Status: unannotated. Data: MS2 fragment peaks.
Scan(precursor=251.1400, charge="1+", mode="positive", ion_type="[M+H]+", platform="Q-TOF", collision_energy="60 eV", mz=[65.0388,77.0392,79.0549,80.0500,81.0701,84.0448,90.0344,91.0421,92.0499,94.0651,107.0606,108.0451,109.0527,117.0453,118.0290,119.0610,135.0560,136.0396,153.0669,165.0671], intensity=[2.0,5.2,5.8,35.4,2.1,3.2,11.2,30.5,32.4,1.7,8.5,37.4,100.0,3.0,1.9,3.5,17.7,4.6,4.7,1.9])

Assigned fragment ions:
109.0527 C6H7NO+, 108.0451 C6H6NO+, 80.0500 C5H6N+
Determine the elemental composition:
C13H18N2O3
Double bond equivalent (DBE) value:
6
Write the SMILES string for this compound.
Cc1cc(C(=O)NCC2CCCOC2)cc(O)n1
